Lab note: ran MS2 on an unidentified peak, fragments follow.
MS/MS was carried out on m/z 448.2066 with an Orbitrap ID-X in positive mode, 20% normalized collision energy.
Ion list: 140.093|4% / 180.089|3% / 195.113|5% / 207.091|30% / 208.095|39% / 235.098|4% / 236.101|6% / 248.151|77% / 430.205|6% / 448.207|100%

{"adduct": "[M+H]+", "formula": "C21H24F3N7O", "smiles": "CNc1nc(C)nc(NC2CCCC(C(=O)NCc3ccc(C#N)cc3C(F)(F)F)C2)n1"}
